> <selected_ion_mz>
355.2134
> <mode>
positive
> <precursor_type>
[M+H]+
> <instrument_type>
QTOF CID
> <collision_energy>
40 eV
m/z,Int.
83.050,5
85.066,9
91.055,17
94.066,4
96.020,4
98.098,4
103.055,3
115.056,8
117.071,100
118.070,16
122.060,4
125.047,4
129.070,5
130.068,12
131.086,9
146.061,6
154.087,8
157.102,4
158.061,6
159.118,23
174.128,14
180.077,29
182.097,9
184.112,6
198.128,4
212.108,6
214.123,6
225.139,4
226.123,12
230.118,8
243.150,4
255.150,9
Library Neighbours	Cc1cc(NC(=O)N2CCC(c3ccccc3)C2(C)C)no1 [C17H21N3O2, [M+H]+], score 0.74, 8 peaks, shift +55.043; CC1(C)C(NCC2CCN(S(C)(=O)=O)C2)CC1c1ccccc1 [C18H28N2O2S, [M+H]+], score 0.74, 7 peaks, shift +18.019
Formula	C20H26N4O2
Fragments	180.077 C8H10N3O2+; 174.128 C12H16N+; 159.118 C12H15+; 117.071 C9H9+; 91.055 C7H7+
Smiles	CC1(C)CC(c2ccccc2)N(C(=O)c2cn(C3CCOCC3)nn2)C1
